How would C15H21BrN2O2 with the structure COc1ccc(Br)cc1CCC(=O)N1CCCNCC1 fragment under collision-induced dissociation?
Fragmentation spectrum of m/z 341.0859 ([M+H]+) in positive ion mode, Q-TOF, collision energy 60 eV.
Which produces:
strong (>30%): 168.9656 [C7H6Br+]
medium (5-30%): 101.1079 [C5H13N2+] 198.9758 [C8H8BrO+] 90.0470 [C7H6+] 104.0627 [C8H8+] 197.9681 [C8H7BrO+] 134.0738 [C9H10O+] 89.0396 [C7H5+] 119.0500 [C8H7O+] 92.0625 [C7H8+] 84.0815 [C5H10N+]
weak (<5%): 170.9812 [C7H8Br+] 212.9926 [C9H10BrO+] 103.0556 [C8H7+] 73.0767 [C3H9N2+]
CCS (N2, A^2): 163.0
